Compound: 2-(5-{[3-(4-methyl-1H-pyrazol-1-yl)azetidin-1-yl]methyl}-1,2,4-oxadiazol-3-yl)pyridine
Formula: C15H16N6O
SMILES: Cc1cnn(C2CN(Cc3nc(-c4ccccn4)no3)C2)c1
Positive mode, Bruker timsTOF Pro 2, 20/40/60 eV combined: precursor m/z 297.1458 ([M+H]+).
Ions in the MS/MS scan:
strong (> 30 %): m/z 68.0497 [C4H6N+] 150.1033 [C8H12N3+]
medium (5–30 %): m/z 78.0340 [C5H4N+] 111.0560 121.0764 [C7H9N2+] 297.1460 [C15H17N6O+]
weak (≤ 5 %): m/z 83.0604 [C4H7N2+]
CCS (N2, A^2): 163.5
